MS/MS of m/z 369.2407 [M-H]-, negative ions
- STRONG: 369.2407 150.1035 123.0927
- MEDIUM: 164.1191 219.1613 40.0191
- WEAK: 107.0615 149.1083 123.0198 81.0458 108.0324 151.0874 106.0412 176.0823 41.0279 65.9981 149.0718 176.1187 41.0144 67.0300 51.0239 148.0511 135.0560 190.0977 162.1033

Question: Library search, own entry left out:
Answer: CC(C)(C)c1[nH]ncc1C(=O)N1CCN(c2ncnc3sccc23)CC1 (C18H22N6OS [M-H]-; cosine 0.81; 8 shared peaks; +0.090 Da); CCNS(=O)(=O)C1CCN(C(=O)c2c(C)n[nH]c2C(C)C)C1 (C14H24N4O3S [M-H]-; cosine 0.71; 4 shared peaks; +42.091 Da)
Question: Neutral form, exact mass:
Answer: 370.2481
Question: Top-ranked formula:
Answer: C20H30N6O
Question: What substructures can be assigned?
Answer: amide; piperazine; pyrazole; pyrimidine
Question: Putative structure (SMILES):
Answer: c1(C(=O)N2CCN(c3cc(C)nc(C(C)C)n3)CC2)cn[nH]c1C(C)(C)C
Question: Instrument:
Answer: Orbitrap ID-X, MSn scans merged into one pseudo-MS2
Question: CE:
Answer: NCE 20/40/60 merged
